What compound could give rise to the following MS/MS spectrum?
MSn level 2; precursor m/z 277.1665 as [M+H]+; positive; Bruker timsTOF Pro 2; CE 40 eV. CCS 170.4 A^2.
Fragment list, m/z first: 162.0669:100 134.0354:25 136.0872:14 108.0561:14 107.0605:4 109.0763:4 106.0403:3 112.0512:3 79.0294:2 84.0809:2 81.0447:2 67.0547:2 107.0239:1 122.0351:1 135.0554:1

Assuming [M+H]+, subtracting the adduct gives 277.1665 - 1.0073 = 276.1592 Da for the neutral.
The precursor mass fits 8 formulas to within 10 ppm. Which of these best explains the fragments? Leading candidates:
C14H20N4O2 +2.2 ppm, 100%
C12H25N2O3P -3.8 ppm, 95%
C13H25ClN2O2 -4.5 ppm, 92%
Scoring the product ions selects C14H20N4O2 (mass error +2.2 ppm, RDBE 7).
Reading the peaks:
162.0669 C8H8N3O+, loss of C6H13NO
136.0872 C7H10N3+, loss of C7H11NO2
134.0354 C6H4N3O+, loss of C8H17NO
109.0763 C6H9N2+, loss of C8H12N2O2
108.0561 C5H6N3+, loss of C9H15NO2
107.0605 C6H7N2+, loss of C8H14N2O2
Substructures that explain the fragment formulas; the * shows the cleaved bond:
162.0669 *C(=O)Nc1cnc(C2CC2)nc1
136.0872 *Nc1cnc(C2CC2)nc1
Solution: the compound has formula C14H20N4O2 and SMILES COC1(CNC(=O)Nc2cnc(C3CC3)nc2)CCC1.
